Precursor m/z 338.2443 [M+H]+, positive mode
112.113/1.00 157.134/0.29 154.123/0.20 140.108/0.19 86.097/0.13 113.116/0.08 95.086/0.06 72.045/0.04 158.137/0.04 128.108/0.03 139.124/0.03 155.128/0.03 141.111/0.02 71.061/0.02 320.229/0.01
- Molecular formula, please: C18H31N3O3
- Major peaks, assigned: 157.134 C8H17N2O+, 154.123 C9H16NO+, 140.108 C8H14NO+, 128.108 C7H14NO+, 112.113 C7H14N+, 95.086 C7H11+, 86.097 C5H12N+, 72.045 C3H6NO+
- What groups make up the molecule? amide
- Tentative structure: C1(C)CCC(NC(C)=O)(C(=O)NCCC(=O)NC2CCCC2)CC1
- Best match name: N-cyclopentyl-3-[(1-acetamido-4-methylcyclohexyl)formamido]propanamide
- Instrument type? Bruker timsTOF Pro 2
- Which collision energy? 40 eV
- CCS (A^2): 188.7
